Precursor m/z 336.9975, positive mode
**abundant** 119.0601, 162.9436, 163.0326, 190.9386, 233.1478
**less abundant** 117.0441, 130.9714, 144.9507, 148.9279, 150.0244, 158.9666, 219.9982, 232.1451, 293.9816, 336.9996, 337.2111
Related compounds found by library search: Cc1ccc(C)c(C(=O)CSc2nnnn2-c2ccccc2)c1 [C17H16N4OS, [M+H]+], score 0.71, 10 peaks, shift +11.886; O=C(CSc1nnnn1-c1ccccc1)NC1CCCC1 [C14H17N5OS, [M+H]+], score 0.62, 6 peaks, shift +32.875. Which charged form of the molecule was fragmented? [M+H]+. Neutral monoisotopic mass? 335.9906. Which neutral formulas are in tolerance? C12H11Cl2FN2O2S (0.0 ppm), C13H9ClN4OS2 (-1.2 ppm), C8H10ClFO11 (+2.0 ppm); 58 CHNOPSFCl formulas within 5 ppm. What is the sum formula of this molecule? C13H9ClN4OS2. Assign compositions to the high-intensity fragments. 190.9386 C6H4ClOS2+, 162.9436 C5H4ClS2+, 158.9666 C6H4ClOS+, 144.9507 C5H2ClOS+, 130.9714 C5H4ClS+. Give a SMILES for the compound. O=C(CSc1nnnn1-c1ccccc1)c1ccc(Cl)s1. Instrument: Orbitrap ID-X. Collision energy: NCE 20.
